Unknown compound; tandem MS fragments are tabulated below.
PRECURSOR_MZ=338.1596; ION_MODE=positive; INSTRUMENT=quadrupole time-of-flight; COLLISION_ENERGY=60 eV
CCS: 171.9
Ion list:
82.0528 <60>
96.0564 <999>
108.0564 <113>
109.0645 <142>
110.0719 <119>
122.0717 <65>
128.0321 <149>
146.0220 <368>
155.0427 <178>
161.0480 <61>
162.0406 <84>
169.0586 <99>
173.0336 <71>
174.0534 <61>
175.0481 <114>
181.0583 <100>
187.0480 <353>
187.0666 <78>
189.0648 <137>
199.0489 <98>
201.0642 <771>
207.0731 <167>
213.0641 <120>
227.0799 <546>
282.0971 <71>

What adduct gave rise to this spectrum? [M+H]+
Formula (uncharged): C16H18F3N5
Which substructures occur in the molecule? aniline nitrogen, pyridine, piperidine, trifluoromethyl
Suggested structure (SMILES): FC(F)(F)c1cccc(N2CCC(c3nncn3C3CC3)CC2)n1
